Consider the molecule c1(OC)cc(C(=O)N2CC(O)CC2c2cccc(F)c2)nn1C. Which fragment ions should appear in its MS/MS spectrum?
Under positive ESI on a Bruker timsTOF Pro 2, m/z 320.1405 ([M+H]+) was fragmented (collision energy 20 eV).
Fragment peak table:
- above 30% of base peak: 139.0504 [C6H7N2O2+], 198.0877 [C8H12N3O3+]
- 5-30%: 302.1303 [C16H17FN3O2+], 320.1408 [C16H19FN3O3+]
- below 5%: 156.0768 [C6H10N3O2+], 284.1190 [C16H15FN3O+], 285.1030 [C16H14FN2O2+]
